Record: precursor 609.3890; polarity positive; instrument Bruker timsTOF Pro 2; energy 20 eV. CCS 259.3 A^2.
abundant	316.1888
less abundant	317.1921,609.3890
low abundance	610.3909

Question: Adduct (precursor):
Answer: [2M+Na]+
Question: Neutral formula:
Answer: C17H27NO3
Question: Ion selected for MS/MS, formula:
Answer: C34H54N2NaO6+
Question: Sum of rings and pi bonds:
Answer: 5
